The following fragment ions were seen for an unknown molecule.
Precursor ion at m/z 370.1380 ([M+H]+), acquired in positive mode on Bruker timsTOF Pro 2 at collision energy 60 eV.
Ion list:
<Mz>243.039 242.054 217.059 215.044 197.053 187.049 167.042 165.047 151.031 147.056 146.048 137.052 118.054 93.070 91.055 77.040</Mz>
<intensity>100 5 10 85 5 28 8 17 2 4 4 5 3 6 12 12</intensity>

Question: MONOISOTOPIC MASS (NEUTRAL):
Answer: 369.1300
Question: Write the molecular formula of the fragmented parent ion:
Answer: C17H19F3N3O3+
Question: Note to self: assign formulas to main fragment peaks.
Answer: 243.039 C10H6F3N2O2+; 242.054 C10H7F3N3O+; 217.059 C9H8F3N2O+; 215.044 C9H6F3N2O+; 187.049 C8H6F3N2+; 91.055 C7H7+
Question: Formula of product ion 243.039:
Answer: C10H6F3N2O2+
Question: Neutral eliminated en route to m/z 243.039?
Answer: C7H13NO
Question: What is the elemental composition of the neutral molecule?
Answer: C17H18F3N3O3
Question: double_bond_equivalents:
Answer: 9
Question: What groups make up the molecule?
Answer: amide, alcohol, benzene ring, piperidine, pyrrolidine, imidazole, trifluoromethyl
Question: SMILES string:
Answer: C1C(O)CC2CCC1N2C(=O)c1ccc2c(c1)[nH]c(=O)n2CC(F)(F)F
